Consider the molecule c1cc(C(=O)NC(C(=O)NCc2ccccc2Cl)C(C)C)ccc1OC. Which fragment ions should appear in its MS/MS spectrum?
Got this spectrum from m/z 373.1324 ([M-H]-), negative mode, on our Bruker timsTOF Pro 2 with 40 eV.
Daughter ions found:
mass_to_charge = [83.048, 92.025, 93.033, 107.049, 111.000, 120.022, 150.056, 176.071, 190.085, 195.027, 206.119, 217.075]
I = [64, 93, 54, 122, 114, 1000, 296, 330, 140, 81, 57, 625]
CCS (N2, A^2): 194.0
